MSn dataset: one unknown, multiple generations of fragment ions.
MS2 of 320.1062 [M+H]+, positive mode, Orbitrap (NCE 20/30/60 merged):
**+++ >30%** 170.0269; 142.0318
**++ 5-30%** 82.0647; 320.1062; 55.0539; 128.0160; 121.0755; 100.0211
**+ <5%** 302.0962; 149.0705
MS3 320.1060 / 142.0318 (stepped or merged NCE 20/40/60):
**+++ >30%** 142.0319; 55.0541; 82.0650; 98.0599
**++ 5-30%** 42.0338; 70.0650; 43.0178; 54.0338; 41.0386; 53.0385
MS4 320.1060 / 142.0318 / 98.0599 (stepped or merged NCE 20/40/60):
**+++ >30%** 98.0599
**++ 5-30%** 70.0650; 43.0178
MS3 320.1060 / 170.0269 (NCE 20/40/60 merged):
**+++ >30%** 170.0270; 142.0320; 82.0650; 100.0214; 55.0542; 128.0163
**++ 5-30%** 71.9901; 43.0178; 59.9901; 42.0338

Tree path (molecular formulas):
C15H18N3O3S+, minus C9H10N2O2 gives C6H8NOS+, minus CS gives C5H8NO+
C15H18N3O3S+, minus C8H10N2O gives C7H8NO2S+
formula	C15H17N3O3S
smiles	CC(=O)Nc1ccc(NC(=O)CSc2nc(C)c(C)o2)cc1
